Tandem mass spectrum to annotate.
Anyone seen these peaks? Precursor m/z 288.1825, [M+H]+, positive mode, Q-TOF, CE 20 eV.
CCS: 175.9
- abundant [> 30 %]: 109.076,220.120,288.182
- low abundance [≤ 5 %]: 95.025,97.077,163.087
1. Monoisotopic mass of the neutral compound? 287.1746
2. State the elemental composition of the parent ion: C15H22N5O+
3. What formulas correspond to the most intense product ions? 220.120 C10H14N5O+; 163.087 C9H11N2O+; 109.076 C6H9N2+
4. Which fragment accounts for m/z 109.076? C6H9N2+
5. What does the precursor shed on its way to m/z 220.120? C5H8
6. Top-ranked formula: C15H21N5O
7. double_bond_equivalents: 8
8. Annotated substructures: amide; imidazole; pyrazole
9. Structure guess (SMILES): CCn1ccnc1CNC(=O)c1ccnn1C1CCCC1
10. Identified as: 1-cyclopentyl-N-[(1-ethyl-1H-imidazol-2-yl)methyl]-1H-pyrazole-5-carboxamide
